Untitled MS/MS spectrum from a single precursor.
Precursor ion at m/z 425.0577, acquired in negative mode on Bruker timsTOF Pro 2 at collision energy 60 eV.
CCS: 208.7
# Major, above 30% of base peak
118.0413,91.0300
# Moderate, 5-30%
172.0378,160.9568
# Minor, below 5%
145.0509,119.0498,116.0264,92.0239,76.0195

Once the [M-H]- adduct is accounted for, M = 425.0577 + 1.0073 = 426.0650 Da.
At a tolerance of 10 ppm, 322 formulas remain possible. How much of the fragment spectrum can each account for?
C21H16Cl2N4O2 -0.1 ppm, 100%
C17H19N2O7PS -0.2 ppm, 100%
C20H16ClN4O3P +0.3 ppm, 100%
C11H18F3N2O10P -0.3 ppm, 100%
C18H19ClN2O6S -0.6 ppm, 100%
Fragment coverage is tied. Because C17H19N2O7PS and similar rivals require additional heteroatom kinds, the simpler C21H16Cl2N4O2 is chosen (-0.1 ppm; RDBE 15).
Assign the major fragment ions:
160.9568 C6H3Cl2O-, loss of C15H12N4O
118.0413 C6H4N3-, loss of C15H11Cl2NO2
Annotation: CC(NC(=O)c1ccc(Oc2cccc(Cl)c2Cl)cc1)c1nnc2ccccn12, C21H16Cl2N4O2
